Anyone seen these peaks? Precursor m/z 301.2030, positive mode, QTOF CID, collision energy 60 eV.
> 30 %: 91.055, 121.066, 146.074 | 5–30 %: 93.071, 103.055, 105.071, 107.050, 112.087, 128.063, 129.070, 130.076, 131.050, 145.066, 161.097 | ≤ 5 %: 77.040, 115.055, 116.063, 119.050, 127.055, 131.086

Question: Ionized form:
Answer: [M+H]+
Question: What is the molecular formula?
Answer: C17H24N4O
Question: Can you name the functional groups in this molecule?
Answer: methoxy, tertiary amine, benzene ring, pyrrolidine
Question: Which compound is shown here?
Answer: 3-ethyl-5-{[2-(2-methoxyphenyl)pyrrolidin-1-yl]methyl}-4-methyl-4H-1,2,4-triazole
Question: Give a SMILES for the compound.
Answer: CCc1nnc(CN2CCCC2c2ccccc2OC)n1C
